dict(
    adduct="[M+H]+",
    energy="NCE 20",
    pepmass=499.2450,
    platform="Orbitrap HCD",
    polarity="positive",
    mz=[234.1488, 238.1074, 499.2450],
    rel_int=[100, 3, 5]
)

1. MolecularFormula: C27H34N2O7
2. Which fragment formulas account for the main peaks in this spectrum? 238.1074 C12H16NO4+; 234.1488 C14H20NO2+
3. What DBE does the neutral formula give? 12
4. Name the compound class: Amino acids, peptides, and analogues
5. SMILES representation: CCOC(=O)C(CCc1ccccc1)NC(C)C(=O)N1Cc2cc(OC)c(OC)cc2CC1C(=O)O
6. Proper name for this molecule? Moexipril
